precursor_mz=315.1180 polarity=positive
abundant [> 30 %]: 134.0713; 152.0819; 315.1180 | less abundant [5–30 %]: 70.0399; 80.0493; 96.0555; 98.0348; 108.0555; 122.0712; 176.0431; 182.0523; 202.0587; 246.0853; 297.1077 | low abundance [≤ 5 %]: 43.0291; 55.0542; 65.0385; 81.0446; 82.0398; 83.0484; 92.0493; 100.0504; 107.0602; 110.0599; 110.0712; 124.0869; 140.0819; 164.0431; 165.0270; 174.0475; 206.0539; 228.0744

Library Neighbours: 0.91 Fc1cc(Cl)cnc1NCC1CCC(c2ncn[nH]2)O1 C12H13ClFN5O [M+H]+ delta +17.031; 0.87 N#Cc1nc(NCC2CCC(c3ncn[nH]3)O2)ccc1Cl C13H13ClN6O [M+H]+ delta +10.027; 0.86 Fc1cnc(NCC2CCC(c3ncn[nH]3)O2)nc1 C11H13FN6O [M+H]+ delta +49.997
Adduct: [M+H]+
Formula: C12H13F3N6O
Fragments: 297.1077 C12H12F3N6+; 246.0853 C10H11F3N3O+; 202.0587 C8H7F3N3+; 176.0431 C6H5F3N3+; 152.0819 C7H10N3O+; 134.0713 C7H8N3+; 108.0555 C5H6N3+; 98.0348 C3H4N3O+
Smiles: FC(F)(F)c1ccnc(NCC2CCC(c3ncn[nH]3)O2)n1
Instrument: Orbitrap ID-X
Collision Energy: stepped or merged NCE 20/30/60
